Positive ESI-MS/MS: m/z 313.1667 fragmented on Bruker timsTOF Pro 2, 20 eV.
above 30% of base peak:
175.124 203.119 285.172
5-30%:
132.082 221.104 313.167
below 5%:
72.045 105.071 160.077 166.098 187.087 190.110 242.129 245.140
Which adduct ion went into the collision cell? [M+H]+. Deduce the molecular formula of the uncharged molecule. C17H20N4O2. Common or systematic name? 4-[(5-cyclopropyl-1,2,4-oxadiazol-3-yl)methyl]-3-(2-methylphenyl)piperazin-2-one. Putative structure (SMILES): Cc1ccccc1C1C(=O)NCCN1Cc1noc(C2CC2)n1.
